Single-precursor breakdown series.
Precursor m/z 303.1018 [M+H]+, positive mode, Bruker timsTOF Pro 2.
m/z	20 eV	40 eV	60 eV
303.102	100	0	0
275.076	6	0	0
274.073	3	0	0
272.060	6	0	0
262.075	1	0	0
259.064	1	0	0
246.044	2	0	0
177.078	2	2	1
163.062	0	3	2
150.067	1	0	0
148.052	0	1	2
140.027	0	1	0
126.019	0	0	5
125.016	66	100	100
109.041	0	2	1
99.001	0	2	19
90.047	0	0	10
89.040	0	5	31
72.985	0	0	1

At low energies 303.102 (C15H16ClN4O+) dominates the spectrum; 125.016 (C7H6Cl+) does so at high energies.
What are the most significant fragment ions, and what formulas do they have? 125.016 C7H6Cl+, 89.040 C7H5+. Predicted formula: C15H15ClN4O. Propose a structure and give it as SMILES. CCN(Cc1ccccc1Cl)c1ncnc2onc(C)c12.
